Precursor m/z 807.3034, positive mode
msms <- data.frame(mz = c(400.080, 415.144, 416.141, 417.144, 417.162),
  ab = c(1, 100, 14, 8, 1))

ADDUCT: [2M+Na]+
NEUTRAL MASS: 392.1558
FORMULA: C23H24N2O2S
RDBE: 13
INSTRUMENT: Bruker timsTOF Pro 2
COLLISION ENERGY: 40 eV
CCS: 266.7
